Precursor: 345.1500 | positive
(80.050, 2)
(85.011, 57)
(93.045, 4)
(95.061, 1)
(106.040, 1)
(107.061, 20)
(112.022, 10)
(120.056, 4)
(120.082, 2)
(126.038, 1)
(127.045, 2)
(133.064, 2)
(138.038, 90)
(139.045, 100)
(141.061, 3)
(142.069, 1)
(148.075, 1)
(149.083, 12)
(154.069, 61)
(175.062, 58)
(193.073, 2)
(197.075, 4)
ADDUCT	[M+H]+
FORMULA	C16H20N6OS
SMILES	C(Cc1csc(C(C)C)n1)NC(=O)c1nc2nc(C)cc(C)n2n1
NAME	5,7-dimethyl-N-{2-[2-(propan-2-yl)-1,3-thiazol-4-yl]ethyl}-[1,2,4]triazolo[1,5-a]pyrimidine-2-carboxamide
INSTRUMENT	Bruker timsTOF Pro 2
COLLISION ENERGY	60 eV
CCS	184.7
